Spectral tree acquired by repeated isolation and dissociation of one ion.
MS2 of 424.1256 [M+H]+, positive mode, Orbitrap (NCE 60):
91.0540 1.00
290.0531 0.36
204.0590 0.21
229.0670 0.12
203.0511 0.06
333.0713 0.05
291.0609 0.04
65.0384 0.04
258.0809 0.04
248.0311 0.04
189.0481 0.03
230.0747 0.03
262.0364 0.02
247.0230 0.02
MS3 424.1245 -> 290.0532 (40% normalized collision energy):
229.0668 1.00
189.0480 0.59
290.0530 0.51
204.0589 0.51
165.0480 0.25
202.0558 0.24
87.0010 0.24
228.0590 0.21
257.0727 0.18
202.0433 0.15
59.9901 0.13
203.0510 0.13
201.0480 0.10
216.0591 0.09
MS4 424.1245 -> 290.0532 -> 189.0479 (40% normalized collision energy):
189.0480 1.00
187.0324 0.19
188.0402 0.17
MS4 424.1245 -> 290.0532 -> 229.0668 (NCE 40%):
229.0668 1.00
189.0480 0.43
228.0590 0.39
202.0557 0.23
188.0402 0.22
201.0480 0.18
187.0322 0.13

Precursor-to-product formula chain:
C21H22N5OS2+ -(C9H10O)-> C12H12N5S2+ -(C2H3N3S)-> C10H9N2S+
C21H22N5OS2+ -(C9H10O)-> C12H12N5S2+ -(HN2S)-> C12H11N3S+
Question: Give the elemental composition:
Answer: C21H21N5OS2
Question: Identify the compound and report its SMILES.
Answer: CC(=O)CSc1nnc(-c2sc3nc(C)cc(C)c3c2N)n1Cc1ccccc1
